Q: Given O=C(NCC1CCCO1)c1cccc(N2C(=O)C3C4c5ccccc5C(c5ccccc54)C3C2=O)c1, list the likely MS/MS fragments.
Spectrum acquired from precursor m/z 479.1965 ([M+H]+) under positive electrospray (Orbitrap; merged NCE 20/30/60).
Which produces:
1) 85.065 4
2) 172.039 8
3) 190.050 4
4) 200.034 100
5) 217.061 3
6) 301.119 29
7) 378.112 30
8) 479.197 33
